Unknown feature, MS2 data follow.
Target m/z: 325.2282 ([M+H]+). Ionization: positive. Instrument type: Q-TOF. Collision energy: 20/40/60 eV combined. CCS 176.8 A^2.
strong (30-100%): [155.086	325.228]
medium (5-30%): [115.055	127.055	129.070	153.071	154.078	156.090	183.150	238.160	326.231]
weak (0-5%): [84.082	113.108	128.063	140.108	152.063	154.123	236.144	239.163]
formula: C21H28N2O
smiles: CC(C)C(=O)NC1CCN(CCc2ccc3ccccc3c2)CC1
name: 2-methyl-N-{1-[2-(naphthalen-2-yl)ethyl]piperidin-4-yl}propanamide
